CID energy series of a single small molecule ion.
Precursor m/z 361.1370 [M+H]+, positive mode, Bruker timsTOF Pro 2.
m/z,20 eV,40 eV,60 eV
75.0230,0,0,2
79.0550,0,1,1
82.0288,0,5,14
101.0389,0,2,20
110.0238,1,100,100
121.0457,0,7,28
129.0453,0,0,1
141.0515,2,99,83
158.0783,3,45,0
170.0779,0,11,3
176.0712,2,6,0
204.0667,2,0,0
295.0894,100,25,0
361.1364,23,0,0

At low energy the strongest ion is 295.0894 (C14H13F2N2O3+), but at high energy 110.0238 (C5H4NO2+) outgrows it.
FRAGMENTS: 295.0894 C14H13F2N2O3+; 170.0779 C9H10F2N+; 158.0783 C8H10F2N+; 141.0515 C8H7F2+; 110.0238 C5H4NO2+; 101.0389 C8H5+; 82.0288 C4H4NO+
FORMULA: C19H18F2N2O3
SMILES: O=C(CN1C(=O)C2C3C=CC(C3)C2C1=O)NCCc1c(F)cccc1F
NAME: N-[2-(2,6-difluorophenyl)ethyl]-2-{3,5-dioxo-4-azatricyclo[5.2.1.0,2,6]dec-8-en-4-yl}acetamide
